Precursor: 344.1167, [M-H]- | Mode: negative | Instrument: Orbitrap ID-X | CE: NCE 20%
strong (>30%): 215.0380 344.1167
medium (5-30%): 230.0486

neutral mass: 345.1246
formula: C15H23NO6S
rdbe: 5
smiles: CC(C)(C)C(NS(=O)(=O)c1cc(OC)c(OC)cc1C)C(=O)O
